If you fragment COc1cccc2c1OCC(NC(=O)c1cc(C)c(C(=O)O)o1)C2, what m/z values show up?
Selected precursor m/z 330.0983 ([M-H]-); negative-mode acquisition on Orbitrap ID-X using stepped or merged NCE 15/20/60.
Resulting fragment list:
**above 30% of base peak** 124.0399 [C6H6NO2-] 286.1085 [C16H16NO4-]
**5-30%** 41.9981 [CNO-] 80.0501 [C5H6N-] 258.1132 [C15H16NO3-] 330.0987 [C17H16NO6-]
**below 5%** 96.0450 [C5H6NO-] 122.0368 [C7H6O2-]
